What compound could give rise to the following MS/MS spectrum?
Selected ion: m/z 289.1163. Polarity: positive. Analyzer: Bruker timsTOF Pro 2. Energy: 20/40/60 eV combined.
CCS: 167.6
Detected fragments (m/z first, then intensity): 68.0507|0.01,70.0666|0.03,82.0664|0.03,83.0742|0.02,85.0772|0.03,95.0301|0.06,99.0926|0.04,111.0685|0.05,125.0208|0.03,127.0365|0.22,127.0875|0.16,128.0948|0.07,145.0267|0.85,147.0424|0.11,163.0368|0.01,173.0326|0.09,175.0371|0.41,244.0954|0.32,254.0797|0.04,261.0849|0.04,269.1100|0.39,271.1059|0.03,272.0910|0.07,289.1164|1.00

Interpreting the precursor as [M+H]+ gives M = 289.1163 - 1.0073, i.e. 288.1090 Da.
Note: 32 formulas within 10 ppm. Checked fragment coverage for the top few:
C8H21FN4O2S2 +0.1 ppm, 87%
C13H15F3N2O2 +1.6 ppm, 98%
C11H12N8O2 +2.4 ppm, 83%
The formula C13H15F3N2O2 best accounts for the observed fragments, at +1.6 ppm and RDBE 6.
Annotated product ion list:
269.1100 C13H15F2N2O2+, loss of hydrogen fluoride (FH)
244.0954 C12H13F3NO+, loss of formamide (or NH3 + CO) (CH3NO)
175.0371 C8H6F3O+, loss of C5H10N2O
145.0267 C7H4F3+, loss of C6H12N2O2
127.0875 C6H11N2O+, loss of C7H5F3O
Putative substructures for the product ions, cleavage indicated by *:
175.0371 *COc1ccc(C(F)(F)F)cc1
145.0267 *c1ccc(C(F)(F)F)cc1
127.0875 *CC(=O)N1CCC(N)C1
Identified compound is 1-[(3R)-3-aminopyrrolidin-1-yl]-2-[4-(trifluoromethyl)phenoxy]ethan-1-one; C13H15F3N2O2; NC1CCN(C(=O)COc2ccc(C(F)(F)F)cc2)C1
